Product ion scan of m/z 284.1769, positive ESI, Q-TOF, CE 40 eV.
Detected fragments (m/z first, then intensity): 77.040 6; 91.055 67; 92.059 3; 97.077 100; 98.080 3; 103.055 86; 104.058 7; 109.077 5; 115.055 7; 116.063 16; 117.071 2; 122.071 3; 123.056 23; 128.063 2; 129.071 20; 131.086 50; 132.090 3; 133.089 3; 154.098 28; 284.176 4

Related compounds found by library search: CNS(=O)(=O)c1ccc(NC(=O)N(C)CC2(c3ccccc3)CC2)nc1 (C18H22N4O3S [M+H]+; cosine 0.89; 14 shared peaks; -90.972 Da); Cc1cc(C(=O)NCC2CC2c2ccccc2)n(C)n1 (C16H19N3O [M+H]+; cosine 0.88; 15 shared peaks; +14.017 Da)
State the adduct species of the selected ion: [M+H]+
Composition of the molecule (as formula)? C17H21N3O
Elemental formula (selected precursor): C17H22N3O+
Identify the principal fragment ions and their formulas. 103.055 C8H7+, 97.077 C5H9N2+, 91.055 C7H7+
Structural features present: amide; benzene ring; pyrazole
Connectivity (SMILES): Cc1cnn(C)c1C(=O)N(C)CC1(c2ccccc2)CC1
